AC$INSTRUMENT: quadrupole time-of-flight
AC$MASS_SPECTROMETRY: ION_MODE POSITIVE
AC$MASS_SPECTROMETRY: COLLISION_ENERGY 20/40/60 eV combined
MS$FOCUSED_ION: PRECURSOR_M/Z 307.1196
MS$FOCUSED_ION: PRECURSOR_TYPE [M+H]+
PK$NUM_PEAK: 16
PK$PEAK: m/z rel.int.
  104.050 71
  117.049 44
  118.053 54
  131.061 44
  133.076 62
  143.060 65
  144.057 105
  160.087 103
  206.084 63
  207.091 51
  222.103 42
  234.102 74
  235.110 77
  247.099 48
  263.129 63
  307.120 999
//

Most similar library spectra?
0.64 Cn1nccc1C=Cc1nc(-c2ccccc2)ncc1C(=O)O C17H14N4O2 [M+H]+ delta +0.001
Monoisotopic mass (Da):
306.1117
Molecular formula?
C17H14N4O2
Top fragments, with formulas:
263.129 C16H15N4+, 247.099 C15H11N4+
SMILES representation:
Cn1cc(C=Cc2nc(-c3ccccc3)ncc2C(=O)O)cn1
What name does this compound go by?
4-[2-(1-methyl-1H-pyrazol-4-yl)ethenyl]-2-phenylpyrimidine-5-carboxylic acid
